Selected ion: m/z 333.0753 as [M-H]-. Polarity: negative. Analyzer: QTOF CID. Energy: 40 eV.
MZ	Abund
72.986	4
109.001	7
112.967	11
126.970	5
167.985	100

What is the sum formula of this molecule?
C11H13F3N6OS
Structure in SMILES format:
CC(C)Cn1cc(NC(=O)Nc2nnc(C(F)(F)F)s2)cn1
